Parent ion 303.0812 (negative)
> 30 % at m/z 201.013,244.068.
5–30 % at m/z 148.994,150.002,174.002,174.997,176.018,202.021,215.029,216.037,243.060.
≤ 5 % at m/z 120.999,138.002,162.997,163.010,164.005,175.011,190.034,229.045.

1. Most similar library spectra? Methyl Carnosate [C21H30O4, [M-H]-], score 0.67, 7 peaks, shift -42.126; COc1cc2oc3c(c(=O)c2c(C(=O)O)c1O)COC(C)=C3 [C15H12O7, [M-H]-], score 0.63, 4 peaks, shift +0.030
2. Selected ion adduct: [M-H]-
3. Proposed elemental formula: C15H16N2O3S
4. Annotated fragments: 244.068 C13H12N2OS-, 202.021 C10H6N2OS-, 201.013 C10H5N2OS-
5. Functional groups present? methoxy, benzene ring, thiazole, pyrimidine
6. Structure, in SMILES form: CCCCc1c(O)nc2sc3cc(OC)ccc3n2c1=O
7. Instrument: Orbitrap ID-X
8. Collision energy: 60% (normalized)
